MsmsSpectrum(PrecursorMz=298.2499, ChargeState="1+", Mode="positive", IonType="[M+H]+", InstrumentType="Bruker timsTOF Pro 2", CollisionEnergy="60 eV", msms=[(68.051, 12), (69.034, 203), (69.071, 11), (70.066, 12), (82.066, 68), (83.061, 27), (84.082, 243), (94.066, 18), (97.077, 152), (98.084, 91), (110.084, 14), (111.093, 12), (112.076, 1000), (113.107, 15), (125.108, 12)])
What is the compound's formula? C16H31N3O2
Connectivity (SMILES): CC(C)(C)C(O)CN1CCN(CCN2CCCC2=O)CC1
